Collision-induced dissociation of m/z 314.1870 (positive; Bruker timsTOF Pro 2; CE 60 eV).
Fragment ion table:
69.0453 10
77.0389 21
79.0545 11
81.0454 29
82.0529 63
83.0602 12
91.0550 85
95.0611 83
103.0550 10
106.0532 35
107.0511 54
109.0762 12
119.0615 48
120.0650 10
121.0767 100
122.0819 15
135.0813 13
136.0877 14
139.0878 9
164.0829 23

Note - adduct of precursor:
[M+H]+
Molecular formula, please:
C18H23N3O2
Exercise: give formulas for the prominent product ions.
121.0767 C7H9N2+, 107.0511 C7H7O+, 95.0611 C5H7N2+, 91.0550 C7H7+, 82.0529 C4H6N2+
Identify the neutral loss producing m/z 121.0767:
C11H15NO2
Calc. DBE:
9
Which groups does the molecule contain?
amide; benzene ring; imidazole
In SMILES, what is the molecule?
C1Cc2nccn2CC1NC(=O)CCc1ccccc1OCC
